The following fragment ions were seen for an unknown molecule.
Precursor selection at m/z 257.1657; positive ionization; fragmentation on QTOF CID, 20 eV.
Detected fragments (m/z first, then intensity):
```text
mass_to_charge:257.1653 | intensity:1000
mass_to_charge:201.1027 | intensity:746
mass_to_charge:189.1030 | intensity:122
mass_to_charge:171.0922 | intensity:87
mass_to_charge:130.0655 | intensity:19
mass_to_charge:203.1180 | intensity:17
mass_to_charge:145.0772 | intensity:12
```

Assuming [M+H]+, what neutral mass results? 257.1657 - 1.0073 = 256.1584 Da.
Entry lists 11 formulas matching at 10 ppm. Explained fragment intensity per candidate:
C8H22ClFN6 +2.2 ppm, 74%
C16H20N2O +3.4 ppm, 99%
C6H18F2N8O +4.9 ppm, 97%
C9H17FN8 +9.4 ppm, 9%
Tied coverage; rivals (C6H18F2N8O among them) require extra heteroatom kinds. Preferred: C16H20N2O, +3.4 ppm, RDBE 8.
Can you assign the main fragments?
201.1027 C12H13N2O+, loss of C4H8
189.1030 C11H13N2O+, loss of C5H8
171.0922 C11H11N2+, loss of C5H10O
Fragment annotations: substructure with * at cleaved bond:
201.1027 *CN1CCOC(c2cccc(C#N)c2)C1
189.1030 *N1CCOC(c2cccc(C#N)c2)C1
Answer: C16H20N2O, N#Cc1cccc(C2CN(CCC3CC3)CCO2)c1
